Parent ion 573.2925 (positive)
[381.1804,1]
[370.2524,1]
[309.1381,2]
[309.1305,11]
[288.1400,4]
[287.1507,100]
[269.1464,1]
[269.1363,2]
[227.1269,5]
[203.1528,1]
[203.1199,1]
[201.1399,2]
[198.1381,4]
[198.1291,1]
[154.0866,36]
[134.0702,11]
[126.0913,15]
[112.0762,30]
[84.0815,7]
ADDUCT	[2M+H]+
FORMULA	C15H18N4O2
SMILES	CC(=O)N1CCCC(C(=O)Nc2ccc3c[nH]nc3c2)C1
INSTRUMENT	Bruker timsTOF Pro 2
COLLISION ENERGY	stepped 20/40/60 eV
CCS	236.0
